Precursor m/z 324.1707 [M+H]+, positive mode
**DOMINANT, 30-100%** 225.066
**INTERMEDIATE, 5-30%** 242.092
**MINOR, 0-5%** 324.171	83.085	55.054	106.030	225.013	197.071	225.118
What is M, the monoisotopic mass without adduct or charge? 323.1634. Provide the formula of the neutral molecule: C19H21N3O2. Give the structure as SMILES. O=C(Nc1cccc(C(=O)NC2CCCCC2)c1)c1cccnc1. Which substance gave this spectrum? N-{3-[(cyclohexylamino)carbonyl]phenyl}nicotinamide. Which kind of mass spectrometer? Orbitrap ID-X. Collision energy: 30% (normalized).
